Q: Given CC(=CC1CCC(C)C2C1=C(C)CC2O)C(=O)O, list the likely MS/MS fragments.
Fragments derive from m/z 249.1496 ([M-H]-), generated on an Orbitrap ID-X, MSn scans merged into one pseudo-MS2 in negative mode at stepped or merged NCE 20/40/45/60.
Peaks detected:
163.113 : 13, 165.128 : 5, 205.159 : 3
249.149 : 100
